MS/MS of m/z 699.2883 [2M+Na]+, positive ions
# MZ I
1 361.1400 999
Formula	C17H18N6O2
Precursor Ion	C34H36N12NaO4+
Instrument	Bruker timsTOF Pro 2
Collision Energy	20 eV
Ccs	268.6
